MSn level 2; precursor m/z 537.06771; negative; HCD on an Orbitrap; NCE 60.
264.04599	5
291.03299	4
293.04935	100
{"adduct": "[M-H]-", "candidate_formulas": "C21H23N4O7PS2 (+0.8 ppm), C21H15FN10O3S2 (-0.8 ppm), C18H28ClFO11S2 (+0.8 ppm), C21H25Cl2F5O4S (-3.9 ppm), C14H25Cl2F4N4O7P (-4.5 ppm); 378 CHNOPSFCl formulas within 5 ppm", "formula": "C21H23N4O7PS2", "class": "Organoheterocyclic compounds > Diazanaphthalenes > Benzodiazines", "smiles": "c1nc(Nc2ccc3scnc3c2)c2cc(S(=O)(=O)C(C)(C)C)c(OCCOP(=O)(O)O)cc2n1"}
